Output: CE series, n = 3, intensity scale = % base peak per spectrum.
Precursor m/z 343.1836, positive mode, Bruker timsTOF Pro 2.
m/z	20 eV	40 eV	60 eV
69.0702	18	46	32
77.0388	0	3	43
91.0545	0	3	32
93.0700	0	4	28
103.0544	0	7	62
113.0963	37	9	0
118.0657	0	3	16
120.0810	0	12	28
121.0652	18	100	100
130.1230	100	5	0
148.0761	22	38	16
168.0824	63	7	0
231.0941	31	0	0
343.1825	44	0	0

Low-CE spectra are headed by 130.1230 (C7H16NO+); high-CE spectra are headed by 121.0652 (C8H9O+).
Adduct	[M+H]+
Fragments	231.0941 C10H13F2N2O2+; 168.0824 C9H11FNO+; 148.0761 C9H10NO+; 130.1230 C7H16NO+; 121.0652 C8H9O+; 120.0810 C8H10N+; 118.0657 C8H8N+; 113.0963 C7H13O+
Formula	C17H24F2N2O3
Smiles	CC1CC(NC(=O)NCCc2ccccc2OC(F)F)CC(C)O1
